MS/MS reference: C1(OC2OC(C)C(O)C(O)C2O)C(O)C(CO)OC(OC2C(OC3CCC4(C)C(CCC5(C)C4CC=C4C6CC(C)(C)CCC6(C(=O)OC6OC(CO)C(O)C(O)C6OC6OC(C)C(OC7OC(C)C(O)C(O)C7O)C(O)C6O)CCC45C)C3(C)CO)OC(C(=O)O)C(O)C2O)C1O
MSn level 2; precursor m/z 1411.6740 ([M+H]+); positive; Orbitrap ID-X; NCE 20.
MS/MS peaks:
205.195=100, 293.124=93 (C12H21O8+), 437.342=78, 455.351=76, 129.055=60 (C6H9O3+), 239.091=59, 85.028=54 (C4H5O2+), 111.044=45 (C6H7O2+)
